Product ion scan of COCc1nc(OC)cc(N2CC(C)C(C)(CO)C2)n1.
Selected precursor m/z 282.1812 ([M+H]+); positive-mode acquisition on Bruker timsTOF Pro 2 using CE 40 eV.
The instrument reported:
mz = [82.029, 98.097, 110.097, 111.080, 123.056, 128.108, 139.050, 165.103, 178.099, 179.118, 204.113, 218.129, 219.137, 236.140, 250.157, 282.182]
rel_int = [170, 170, 134, 76, 126, 707, 104, 78, 109, 83, 168, 109, 1000, 79, 211, 486]
assignment = ["", "C6H12N+", "C7H12N+", "C7H11O+", "C6H7N2O+", "C7H14NO+", "C6H7N2O2+", "", "C9H12N3O+", "", "C11H14N3O+", "C12H16N3O+", "", "C12H18N3O2+", "C13H20N3O2+", "C14H24N3O3+"]
